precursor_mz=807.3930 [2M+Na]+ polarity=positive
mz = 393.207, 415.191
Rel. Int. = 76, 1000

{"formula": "C20H26F2N4O2", "rdbe": "9", "instrument": "Bruker timsTOF Pro 2", "collision_energy": "20 eV", "ccs": "273.9"}
